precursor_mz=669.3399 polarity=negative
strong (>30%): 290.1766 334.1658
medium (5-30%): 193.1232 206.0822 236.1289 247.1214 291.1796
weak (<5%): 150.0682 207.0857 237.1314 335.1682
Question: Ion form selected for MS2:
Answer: [2M-H]-
Question: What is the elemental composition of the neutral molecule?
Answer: C18H25NO5
Question: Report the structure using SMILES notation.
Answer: CCCOc1cc(C(=O)N2CCC(C(=O)O)C2)ccc1OCCC
Question: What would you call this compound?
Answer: 1-(3,4-dipropoxybenzoyl)pyrrolidine-3-carboxylic acid
Question: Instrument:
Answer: Bruker timsTOF Pro 2
Question: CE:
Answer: 60 eV
Question: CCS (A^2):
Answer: 254.0
